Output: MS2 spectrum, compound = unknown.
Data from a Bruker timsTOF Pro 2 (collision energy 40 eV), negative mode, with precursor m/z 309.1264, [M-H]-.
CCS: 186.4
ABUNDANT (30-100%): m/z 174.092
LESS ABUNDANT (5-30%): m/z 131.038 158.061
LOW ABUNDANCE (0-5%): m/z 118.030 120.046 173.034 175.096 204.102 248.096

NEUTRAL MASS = 310.1329
FORMULA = C15H19FN2O4
RDBE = 7
GROUPS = carboxylic acid, amide, benzene ring, aryl fluoride
NAME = (2S)-2-{[3-fluoro-4-(3-methylbutanamido)phenyl]formamido}propanoic acid
SMILES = CC(C)CC(=O)Nc1ccc(C(=O)NC(C)C(=O)O)cc1F
